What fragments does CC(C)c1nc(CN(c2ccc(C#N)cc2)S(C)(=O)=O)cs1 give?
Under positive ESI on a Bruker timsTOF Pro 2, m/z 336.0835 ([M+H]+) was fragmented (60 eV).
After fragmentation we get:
70.065; 9 | 70.995; 100 | 98.006; 4 | 128.053; 3 | 140.054; 35 | 155.062; 6
Ion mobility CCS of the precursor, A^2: 177.7
